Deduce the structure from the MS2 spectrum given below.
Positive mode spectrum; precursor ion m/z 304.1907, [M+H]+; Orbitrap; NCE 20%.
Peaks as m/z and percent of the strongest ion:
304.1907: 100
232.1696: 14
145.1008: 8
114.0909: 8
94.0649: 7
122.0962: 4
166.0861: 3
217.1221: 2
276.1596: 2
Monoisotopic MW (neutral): 303.1834. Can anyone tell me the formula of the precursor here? C18H26NO3+. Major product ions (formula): 232.1696 C15H22NO+, 114.0909 C6H12NO+, 94.0649 C6H8N+. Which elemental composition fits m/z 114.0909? C6H12NO+. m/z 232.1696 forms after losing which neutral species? C3H4O2. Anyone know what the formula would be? C18H25NO3. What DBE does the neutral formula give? 7. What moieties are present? ester, amide, benzene ring. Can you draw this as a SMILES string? CCOC(=O)c1ccc(NC(=O)CCC2CCCCC2)cc1.
